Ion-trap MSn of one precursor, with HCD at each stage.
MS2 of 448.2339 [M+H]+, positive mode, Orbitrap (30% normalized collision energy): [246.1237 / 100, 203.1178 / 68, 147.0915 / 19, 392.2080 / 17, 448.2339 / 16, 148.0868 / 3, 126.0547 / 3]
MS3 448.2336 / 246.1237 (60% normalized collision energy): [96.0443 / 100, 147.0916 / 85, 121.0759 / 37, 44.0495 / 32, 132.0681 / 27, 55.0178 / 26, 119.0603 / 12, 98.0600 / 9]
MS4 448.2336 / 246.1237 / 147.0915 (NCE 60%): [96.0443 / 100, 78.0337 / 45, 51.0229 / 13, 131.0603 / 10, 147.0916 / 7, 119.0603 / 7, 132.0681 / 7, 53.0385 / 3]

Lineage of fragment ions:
C25H30N5O3+, minus C12H14N2O gives C13H16N3O2+, minus C4H5NO2 gives C9H11N2+
Which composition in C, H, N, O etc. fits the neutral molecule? C25H29N5O3
Proposed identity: 1-(1-PROPANOYL-2,3-DIHYDRO-1H-INDOL-5-YL)-4-[4-(PYRIDIN-2-YL)PIPERAZINE-1-CARBONYL]PYRROLIDIN-2-ONE
Candidate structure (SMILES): CCC(=O)N1CCc2cc(N3CC(C(=O)N4CCN(c5ccccn5)CC4)CC3=O)ccc21
